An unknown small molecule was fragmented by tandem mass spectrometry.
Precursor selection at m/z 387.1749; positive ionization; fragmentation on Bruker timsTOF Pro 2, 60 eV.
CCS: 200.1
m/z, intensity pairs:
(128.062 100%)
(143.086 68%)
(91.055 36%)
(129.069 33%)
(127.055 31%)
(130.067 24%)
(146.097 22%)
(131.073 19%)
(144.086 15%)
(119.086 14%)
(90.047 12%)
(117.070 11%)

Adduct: [M+H]+
Fragments: 143.086 C11H11+, 128.062 C10H8+, 91.055 C7H7+
Diagnostic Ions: 91.055 = benzyl/tropylium
Formula: C21H26N2O3S
Groups: amide; sulfonamide; benzene ring
Smiles: CC(C)Cc1ccccc1C(=O)NCc1ccc(S(=O)(=O)NC2CC2)cc1
